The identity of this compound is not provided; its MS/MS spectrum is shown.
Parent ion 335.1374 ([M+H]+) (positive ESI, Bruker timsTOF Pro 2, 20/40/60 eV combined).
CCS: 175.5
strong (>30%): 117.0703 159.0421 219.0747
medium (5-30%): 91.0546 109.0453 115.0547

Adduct [M+H]+ -> M = 335.1374 - 1.0073 = 334.1301 Da
Elemental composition C18H17F3N2O (+2.5 ppm, RDBE 10), picked from 62 formulas within 10 ppm.
Can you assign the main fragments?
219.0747 C9H10F3N2O+, loss of C9H8
159.0421 C8H6F3+, loss of C10H12N2O
117.0703 C9H9+, loss of C9H9F3N2O
115.0547 C9H7+, loss of C9H11F3N2O
91.0546 C7H7+, loss of C11H11F3N2O; benzyl/tropylium
Explained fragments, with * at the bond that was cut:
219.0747 *NC(=O)NCc1ccc(C(F)(F)F)cc1
159.0421 *Cc1ccc(C(F)(F)F)cc1
117.0703 *C1CCc2ccccc21
115.0547 *C1CCc2ccccc21
Spectrum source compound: O=C(NCc1ccc(C(F)(F)F)cc1)NC1CCc2ccccc21, C18H17F3N2O.
